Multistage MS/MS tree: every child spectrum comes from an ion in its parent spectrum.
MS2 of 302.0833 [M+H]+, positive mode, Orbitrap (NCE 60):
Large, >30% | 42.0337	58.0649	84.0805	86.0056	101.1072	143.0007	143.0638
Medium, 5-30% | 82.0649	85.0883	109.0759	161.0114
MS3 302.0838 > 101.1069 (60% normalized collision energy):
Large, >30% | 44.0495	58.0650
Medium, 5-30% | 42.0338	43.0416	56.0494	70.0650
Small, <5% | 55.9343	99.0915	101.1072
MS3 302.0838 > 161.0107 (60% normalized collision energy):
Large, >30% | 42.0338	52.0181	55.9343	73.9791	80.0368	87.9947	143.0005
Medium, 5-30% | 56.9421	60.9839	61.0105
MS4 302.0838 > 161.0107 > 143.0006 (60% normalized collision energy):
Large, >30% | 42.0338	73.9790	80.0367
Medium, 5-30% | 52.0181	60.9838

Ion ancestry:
C11H17ClN5OS+ -(C6H4ClN3OS)-> C5H13N2+
Formula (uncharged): C11H16ClN5OS
Identify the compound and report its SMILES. CN1CCN(C(=S)NC(=O)c2nn(C)cc2Cl)CC1
Putative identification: 4-chloro-1-methyl-N-[(4-methyl-1-piperazinyl)carbothioyl]-1H-pyrazole-3-carboxamide
